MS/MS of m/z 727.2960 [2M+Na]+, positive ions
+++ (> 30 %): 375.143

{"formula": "C19H20N4O3", "fragments": "375.143 C19H20N4NaO3+", "instrument": "Bruker timsTOF Pro 2", "collision_energy": "stepped 20/40/60 eV", "ccs": "253.3"}
